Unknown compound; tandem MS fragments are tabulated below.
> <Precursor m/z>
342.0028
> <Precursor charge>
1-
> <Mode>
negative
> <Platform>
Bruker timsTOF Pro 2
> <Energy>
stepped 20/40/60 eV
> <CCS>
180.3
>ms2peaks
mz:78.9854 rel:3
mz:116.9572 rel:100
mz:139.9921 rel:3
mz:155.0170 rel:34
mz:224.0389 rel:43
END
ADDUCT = [M-H]-
FORMULA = C14H14ClNO3S2
SMILES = CC(NC(=O)c1sccc1Cl)c1ccc(S(C)(=O)=O)cc1
